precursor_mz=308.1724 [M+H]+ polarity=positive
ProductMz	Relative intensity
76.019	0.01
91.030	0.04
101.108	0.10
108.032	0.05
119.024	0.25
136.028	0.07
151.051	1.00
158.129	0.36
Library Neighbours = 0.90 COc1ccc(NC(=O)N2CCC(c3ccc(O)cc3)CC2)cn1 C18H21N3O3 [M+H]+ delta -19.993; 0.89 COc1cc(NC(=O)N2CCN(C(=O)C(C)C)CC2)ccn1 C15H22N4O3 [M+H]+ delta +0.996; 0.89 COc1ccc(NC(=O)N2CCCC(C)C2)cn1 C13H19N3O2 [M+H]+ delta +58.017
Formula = C14H21N5O3
Smiles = COc1cc(NC(=O)NCC(=O)N2CCN(C)CC2)ccn1
Instrument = Bruker timsTOF Pro 2
Collision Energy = 20/40/60 eV combined
Ccs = 175.8
